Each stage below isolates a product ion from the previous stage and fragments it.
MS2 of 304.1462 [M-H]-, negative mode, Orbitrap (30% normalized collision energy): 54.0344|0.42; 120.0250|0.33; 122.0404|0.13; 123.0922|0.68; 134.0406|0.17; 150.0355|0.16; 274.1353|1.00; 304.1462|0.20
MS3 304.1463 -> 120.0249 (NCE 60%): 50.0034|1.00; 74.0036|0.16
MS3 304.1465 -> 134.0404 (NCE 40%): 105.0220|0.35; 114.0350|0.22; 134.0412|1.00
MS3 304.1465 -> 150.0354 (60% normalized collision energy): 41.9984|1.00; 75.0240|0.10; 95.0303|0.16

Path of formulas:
C16H19FN3O2- -(C9H16N2O2)-> C7H3FN-
C16H19FN3O2- -(C8H14N2O2)-> C8H5FN-
Formula	C16H20FN3O2
Smiles	CC(C)c1cc(C(=O)NC(CO)c2ccc(F)cc2)n(C)n1
